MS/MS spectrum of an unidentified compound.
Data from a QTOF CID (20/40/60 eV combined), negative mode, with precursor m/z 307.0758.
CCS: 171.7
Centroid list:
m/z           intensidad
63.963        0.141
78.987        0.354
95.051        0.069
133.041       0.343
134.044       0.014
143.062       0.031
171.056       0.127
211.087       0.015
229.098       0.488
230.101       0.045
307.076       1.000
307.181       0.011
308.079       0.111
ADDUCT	[M-H]-
FORMULA	C14H16N2O4S
NAME	5-ethyl-N-(2-methanesulfonamidophenyl)furan-2-carboxamide
SMILES	CCc1ccc(C(=O)Nc2ccccc2NS(C)(=O)=O)o1
